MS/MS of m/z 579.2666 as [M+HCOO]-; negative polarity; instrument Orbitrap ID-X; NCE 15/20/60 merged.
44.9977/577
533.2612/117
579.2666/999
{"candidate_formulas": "C20H39N8O7P (+0.9 ppm), C38H34N2O (+2.4 ppm), C27H34N8O4 (-3.6 ppm); 142 CHNOPSFCl formulas within 5 ppm", "formula": "C27H34N8O4", "fragments": "533.2612 C27H33N8O4-, 44.9977 CHO2-", "smiles": "C1CN(C(=N)N)CCN1Cc1cc(C(=O)OC)cc(C(=O)N2CCN(C(=O)c3ccc(C(=N)N)cc3)CC2)c1"}
